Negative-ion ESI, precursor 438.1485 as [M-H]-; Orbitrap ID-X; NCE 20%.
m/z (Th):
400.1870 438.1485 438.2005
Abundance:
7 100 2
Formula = C23H25N3O4S
